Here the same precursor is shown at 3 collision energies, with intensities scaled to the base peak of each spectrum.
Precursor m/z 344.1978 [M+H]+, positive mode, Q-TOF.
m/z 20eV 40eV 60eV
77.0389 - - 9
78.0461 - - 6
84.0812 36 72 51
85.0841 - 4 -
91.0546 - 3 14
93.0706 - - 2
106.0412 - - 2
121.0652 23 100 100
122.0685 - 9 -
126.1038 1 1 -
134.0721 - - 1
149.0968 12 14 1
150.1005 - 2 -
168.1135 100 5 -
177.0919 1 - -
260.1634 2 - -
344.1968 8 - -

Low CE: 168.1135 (C8H14N3O+) most intense. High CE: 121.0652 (C8H9O+) most intense.
1. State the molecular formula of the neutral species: C19H25N3O3
2. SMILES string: COc1ccc(CC(C)C(=O)N2CCCCC2c2noc(C)n2)cc1
